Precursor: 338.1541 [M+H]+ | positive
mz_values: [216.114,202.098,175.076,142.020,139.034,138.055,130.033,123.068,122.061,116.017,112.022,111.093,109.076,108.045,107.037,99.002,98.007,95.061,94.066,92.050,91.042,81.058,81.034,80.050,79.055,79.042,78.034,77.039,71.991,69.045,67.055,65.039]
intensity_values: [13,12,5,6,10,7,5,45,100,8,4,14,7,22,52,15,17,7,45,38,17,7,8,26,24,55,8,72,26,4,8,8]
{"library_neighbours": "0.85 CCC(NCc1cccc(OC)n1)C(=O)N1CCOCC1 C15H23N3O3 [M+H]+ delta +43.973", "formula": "C16H23N3O3S", "rdbe": "7", "smiles": "COc1cccc(CS(=O)(=O)c2ncc(C(C)C)n2C(C)C)n1", "instrument": "Bruker timsTOF Pro 2", "collision_energy": "60 eV", "ccs": "176.4"}
